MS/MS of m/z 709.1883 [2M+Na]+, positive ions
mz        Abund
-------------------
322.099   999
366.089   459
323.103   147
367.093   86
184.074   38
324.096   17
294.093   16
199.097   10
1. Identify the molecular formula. C17H17N3O3S
2. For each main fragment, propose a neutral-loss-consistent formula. 322.099 C16H17N3NaOS+; 184.074 C10H11NNaO+
3. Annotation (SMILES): Cc1ccccc1CN(C)C(=O)Cn1nc(-c2cccs2)oc1=O
4. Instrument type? Bruker timsTOF Pro 2
5. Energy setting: 60 eV
6. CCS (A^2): 259.3
